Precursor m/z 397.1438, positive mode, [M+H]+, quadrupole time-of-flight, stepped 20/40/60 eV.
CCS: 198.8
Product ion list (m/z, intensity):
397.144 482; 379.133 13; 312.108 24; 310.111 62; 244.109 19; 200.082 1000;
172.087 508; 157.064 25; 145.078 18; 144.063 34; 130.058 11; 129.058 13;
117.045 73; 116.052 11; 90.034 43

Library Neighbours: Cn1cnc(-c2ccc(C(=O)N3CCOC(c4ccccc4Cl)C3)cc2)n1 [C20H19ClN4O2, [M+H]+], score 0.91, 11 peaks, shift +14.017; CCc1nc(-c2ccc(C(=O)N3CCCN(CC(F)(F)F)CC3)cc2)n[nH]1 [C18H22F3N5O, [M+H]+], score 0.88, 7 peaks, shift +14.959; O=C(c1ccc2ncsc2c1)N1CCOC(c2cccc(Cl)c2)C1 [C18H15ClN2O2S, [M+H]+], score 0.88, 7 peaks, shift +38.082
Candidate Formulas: C26H20O4 (+0.9 ppm), C21H21ClN4O2 (+3.1 ppm), C12H24ClF3N4O5 (-5.6 ppm), C14H25F5N2OS2 (+9.3 ppm), C14H20N8O4S (+9.3 ppm); 161 CHNOPSFCl formulas within 10 ppm
Formula: C21H21ClN4O2
Fragments: 200.082 C11H10N3O+, 172.087 C10H10N3+, 90.034 C6H4N+
Smiles: CCc1nc(-c2ccc(C(=O)N3CCOC(c4ccccc4Cl)C3)cc2)n[nH]1
